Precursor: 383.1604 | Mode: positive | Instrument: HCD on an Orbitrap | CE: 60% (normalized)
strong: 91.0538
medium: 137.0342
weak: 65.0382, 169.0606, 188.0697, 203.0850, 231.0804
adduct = [M+H]+
formula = C21H22N2O5
smiles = COC(=O)C1=C(C)NC(=O)NC1c1ccc(OCc2ccccc2)c(OC)c1
